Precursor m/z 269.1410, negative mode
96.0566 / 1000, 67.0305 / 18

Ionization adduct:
[M-H]-
Candidate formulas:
C7H20ClFN8 (-0.3 ppm), C15H18N4O (+0.8 ppm), C10H18F4N4 (+5.6 ppm), C9H23ClN4O3 (+8.9 ppm); 16 CHNOPSFCl formulas within 10 ppm
Chemical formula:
C15H18N4O
Formula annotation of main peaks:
96.0566 C4H6N3-
Q: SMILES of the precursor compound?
O=C(NCc1cc[nH]n1)NCC1(c2ccccc2)CC1
State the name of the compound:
3-[(1-phenylcyclopropyl)methyl]-1-[(1H-pyrazol-3-yl)methyl]urea
Instrument:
Bruker timsTOF Pro 2
Collision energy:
20 eV
CCS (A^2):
164.3
